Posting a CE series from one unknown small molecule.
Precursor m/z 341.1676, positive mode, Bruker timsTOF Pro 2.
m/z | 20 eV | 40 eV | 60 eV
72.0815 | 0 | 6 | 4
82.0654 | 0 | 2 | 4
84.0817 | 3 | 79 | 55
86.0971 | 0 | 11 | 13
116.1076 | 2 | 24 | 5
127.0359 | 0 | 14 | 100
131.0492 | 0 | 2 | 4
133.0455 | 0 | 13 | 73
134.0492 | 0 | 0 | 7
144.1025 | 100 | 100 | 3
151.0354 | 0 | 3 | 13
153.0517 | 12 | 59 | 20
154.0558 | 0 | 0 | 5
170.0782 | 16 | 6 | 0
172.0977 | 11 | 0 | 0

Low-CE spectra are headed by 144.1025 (C7H14NO2+); high-CE spectra are headed by 127.0359 (C7H5F2+).
1. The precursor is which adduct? [M+H]+
2. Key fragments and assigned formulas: 172.0977 C8H14NO3+, 170.0782 C9H10F2N+, 153.0517 C9H7F2+, 151.0354 C9H5F2+, 144.1025 C7H14NO2+, 127.0359 C7H5F2+, 116.1076 C6H14NO+, 86.0971 C5H12N+
3. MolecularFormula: C17H22F2N2O3
4. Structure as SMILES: COCC(=O)NC(C(=O)NC1CC1c1c(F)cccc1F)C(C)C
